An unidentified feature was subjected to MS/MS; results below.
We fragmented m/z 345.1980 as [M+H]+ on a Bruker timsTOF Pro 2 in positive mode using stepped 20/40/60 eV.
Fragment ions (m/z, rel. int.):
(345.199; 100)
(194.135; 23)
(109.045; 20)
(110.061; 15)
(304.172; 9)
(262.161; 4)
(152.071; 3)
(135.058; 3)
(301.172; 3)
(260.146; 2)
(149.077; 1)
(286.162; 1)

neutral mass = 344.1900
precursor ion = C20H26FN2O2+
fragments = 194.135 C12H17FN+; 152.071 C8H10NO2+; 109.045 C7H6F+
diagnostic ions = 109.045 = fluorobenzyl
formula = C20H25FN2O2
rdbe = 9
groups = amide, benzene ring, piperidine, aryl fluoride
smiles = Cc1noc(C)c1CCC(=O)N1CCC(Cc2ccc(F)cc2)CC1
name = 3-(3,5-dimethyl-1,2-oxazol-4-yl)-1-{4-[(4-fluorophenyl)methyl]piperidin-1-yl}propan-1-one
